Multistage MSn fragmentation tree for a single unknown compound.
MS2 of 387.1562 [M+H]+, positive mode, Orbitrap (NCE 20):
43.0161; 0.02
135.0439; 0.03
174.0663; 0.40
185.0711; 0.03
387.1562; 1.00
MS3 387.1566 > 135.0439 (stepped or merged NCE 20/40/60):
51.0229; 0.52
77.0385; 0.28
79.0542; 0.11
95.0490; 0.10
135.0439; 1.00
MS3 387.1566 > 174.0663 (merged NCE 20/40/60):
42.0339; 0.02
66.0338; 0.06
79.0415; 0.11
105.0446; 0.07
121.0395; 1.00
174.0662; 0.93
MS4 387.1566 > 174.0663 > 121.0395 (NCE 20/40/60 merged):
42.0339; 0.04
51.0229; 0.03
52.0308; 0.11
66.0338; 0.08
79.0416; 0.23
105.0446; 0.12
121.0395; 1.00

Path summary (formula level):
C21H19N6O2+ -(C12H11N3O)-> C9H8N3O+ -(C3H3N)-> C6H5N2O+
{"formula": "C21H18N6O2", "smiles": "Cc1c(C(=O)N2CC(c3nc(-c4ccncc4)no3)C2)cnn1-c1ccccc1"}
